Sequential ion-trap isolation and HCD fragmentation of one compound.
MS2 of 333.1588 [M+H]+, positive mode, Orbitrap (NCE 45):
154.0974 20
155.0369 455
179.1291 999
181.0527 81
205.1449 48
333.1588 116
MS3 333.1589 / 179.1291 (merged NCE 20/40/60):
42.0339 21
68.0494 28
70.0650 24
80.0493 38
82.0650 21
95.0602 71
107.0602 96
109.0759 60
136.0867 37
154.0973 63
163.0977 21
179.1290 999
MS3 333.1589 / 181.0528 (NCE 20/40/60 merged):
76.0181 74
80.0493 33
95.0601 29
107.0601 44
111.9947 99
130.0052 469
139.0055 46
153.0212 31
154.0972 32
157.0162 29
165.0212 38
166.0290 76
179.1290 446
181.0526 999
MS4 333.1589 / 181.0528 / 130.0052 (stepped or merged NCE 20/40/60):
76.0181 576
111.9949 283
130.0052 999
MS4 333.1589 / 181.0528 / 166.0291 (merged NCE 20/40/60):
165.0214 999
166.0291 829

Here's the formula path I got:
C16H22ClN6+, minus C7H7ClN2 gives C9H15N4+
C16H22ClN6+, minus C7H12N4 gives C9H10ClN2+, minus CH3 gives C8H7ClN2+
Q: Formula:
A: C16H21ClN6
Q: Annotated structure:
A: Cc1cc(N(C)C)nc(N2CCN(c3ccc(Cl)cn3)CC2)n1
